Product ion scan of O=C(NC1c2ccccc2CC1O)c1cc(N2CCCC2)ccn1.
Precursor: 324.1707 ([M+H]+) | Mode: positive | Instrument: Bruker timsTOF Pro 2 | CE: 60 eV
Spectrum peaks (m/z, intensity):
77.039 22 C6H5+
78.034 3 C5H4N+
79.054 21 C6H7+
80.049 4 C5H6N+
91.055 10 C7H7+
103.055 20 C8H7+
105.046 8 C6H5N2+
105.070 42 C8H9+
115.055 16 C9H7+
118.066 4 C8H8N+
119.062 7 C7H7N2+
120.081 10 C8H10N+
121.077 5 C7H9N2+
130.066 9 C9H8N+
132.066 6
133.066 20 C9H9O+
145.077 3 C9H9N2+
147.092 100 C9H11N2+
